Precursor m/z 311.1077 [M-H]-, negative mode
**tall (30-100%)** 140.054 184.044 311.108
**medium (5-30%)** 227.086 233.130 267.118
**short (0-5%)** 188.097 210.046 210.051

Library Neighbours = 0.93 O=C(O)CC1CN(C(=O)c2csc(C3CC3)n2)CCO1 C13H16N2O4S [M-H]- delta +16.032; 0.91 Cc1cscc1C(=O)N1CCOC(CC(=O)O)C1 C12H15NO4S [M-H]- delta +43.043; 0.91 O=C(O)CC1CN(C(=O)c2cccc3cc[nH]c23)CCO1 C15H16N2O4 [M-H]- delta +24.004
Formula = C14H20N2O4S
Neutral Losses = CO2 (carbon dioxide) to 267.118
Smiles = CC(C)Cc1nc(C(=O)N2CCOC(CC(=O)O)C2)cs1
Instrument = Bruker timsTOF Pro 2
Collision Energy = 20/40/60 eV combined
Ccs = 174.8
